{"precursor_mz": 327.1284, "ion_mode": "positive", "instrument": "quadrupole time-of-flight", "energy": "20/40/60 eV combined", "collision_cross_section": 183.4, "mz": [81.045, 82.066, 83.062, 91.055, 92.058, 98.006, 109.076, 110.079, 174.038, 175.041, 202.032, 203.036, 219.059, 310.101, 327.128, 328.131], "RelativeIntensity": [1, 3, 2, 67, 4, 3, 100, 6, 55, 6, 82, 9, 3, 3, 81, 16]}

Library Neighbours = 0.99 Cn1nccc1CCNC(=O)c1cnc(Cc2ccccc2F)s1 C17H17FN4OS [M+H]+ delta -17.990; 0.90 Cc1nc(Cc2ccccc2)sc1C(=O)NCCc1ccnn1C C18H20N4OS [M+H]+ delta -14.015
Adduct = [M+H]+
Candidate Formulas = C17H24ClO2P (+2.7 ppm), C17H18N4OS (+3.0 ppm), C14H28ClO2PS (-7.6 ppm), C7H19F4N6O2P (-9.8 ppm); 54 CHNOPSFCl formulas within 10 ppm
Formula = C17H18N4OS
Fragments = 310.101 C17H16N3OS+, 219.059 C11H11N2OS+, 202.032 C11H8NOS+, 174.038 C10H8NS+, 109.076 C6H9N2+, 98.006 C4H4NS+, 91.055 C7H7+
Diagnostic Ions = 91.055 = benzyl/tropylium
Name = 2-benzyl-N-[2-(1-methyl-1H-pyrazol-5-yl)ethyl]-1,3-thiazole-5-carboxamide
Smiles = C(CNC(=O)c1cnc(Cc2ccccc2)s1)c1ccnn1C
